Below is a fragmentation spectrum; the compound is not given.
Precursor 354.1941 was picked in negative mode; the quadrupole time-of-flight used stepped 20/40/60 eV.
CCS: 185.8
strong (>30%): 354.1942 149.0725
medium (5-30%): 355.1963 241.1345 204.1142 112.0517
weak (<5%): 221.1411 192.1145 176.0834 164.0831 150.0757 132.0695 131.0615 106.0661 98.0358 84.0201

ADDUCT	[M-H]-
FORMULA	C19H25N5O2
GROUPS	amide, pyrrolidine
SMILES	CCn1c(C2C(C3CC3)CCN2C(=O)c2[nH]ccc2C2CC2)n[nH]c1=O
